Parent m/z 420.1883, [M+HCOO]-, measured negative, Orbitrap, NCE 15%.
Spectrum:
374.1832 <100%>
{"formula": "C18H25N5O4", "groups": "amide; lactam; methoxy; pyridine; piperazine", "smiles": "COc1ccc(NC(=O)C2CCNC(=O)C2)c(N2CCN(C(C)=O)CC2)n1"}
